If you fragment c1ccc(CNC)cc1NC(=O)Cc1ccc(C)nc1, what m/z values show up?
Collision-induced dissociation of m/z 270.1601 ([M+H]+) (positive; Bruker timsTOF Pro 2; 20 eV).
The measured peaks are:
106.0657 [100%] [C7H8N+] 134.0605 [6%] [C8H8NO+] 196.1134 [2%] 211.1234 [2%] [C14H15N2+] 239.1186 [79%] [C15H15N2O+] 241.1348 [2%] [C15H17N2O+] 270.1609 [56%] [C16H20N3O+]
CCS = 158.0
